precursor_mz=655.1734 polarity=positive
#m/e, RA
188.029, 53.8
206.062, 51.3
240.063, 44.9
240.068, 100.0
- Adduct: [2M+Na]+
- Neutral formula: C13H20N2O3S2
- What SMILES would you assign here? COCC1(S(=O)(=O)NC(c2nc(C)cs2)C2CC2)CC1
- Instrument: Bruker timsTOF Pro 2
- Energy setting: 60 eV
- Collision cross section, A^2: 237.6
